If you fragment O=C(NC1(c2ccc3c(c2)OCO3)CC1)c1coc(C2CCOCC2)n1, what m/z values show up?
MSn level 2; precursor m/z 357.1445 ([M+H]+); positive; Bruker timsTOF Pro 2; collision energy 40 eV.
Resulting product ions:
Big peaks (>30%): 103.055 [C8H7+], 131.049 [C9H7O+]
Mid-size peaks (5-30%): 77.039 [C6H5+], 94.066 [C6H8N+], 122.060 [C7H8NO+], 150.055 [C8H8NO2+], 152.071 [C8H10NO2+], 161.060 [C10H9O2+], 162.058, 180.066 [C9H10NO3+]
Small peaks (<5%): 96.082 [C6H10N+], 106.066 [C7H8N+], 124.076 [C7H10NO+], 134.061 [C8H8NO+], 179.076
